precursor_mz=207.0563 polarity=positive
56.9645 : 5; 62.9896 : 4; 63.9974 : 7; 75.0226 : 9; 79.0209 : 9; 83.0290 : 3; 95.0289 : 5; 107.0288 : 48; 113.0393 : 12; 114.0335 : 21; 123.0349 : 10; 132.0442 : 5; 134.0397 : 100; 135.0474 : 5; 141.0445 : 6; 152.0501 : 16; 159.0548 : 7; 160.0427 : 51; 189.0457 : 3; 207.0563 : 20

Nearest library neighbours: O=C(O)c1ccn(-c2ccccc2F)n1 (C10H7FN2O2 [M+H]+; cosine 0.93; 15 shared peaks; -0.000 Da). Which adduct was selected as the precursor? [M+H]+. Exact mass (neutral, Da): 206.0492. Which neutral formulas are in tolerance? C10H7FN2O2 (-0.6 ppm), C5H8ClFN6 (+3.5 ppm), C12H11ClO (-4.0 ppm); 6 CHNOPSFCl formulas within 5 ppm. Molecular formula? C10H7FN2O2. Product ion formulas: 160.0427 C9H5FN2+; 159.0548 C9H7N2O+; 75.0226 C6H3+. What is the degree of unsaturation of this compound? 8. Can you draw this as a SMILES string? c1ccc(-n2ccc(C(=O)O)n2)cc1F. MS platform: Orbitrap ID-X. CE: NCE 60.
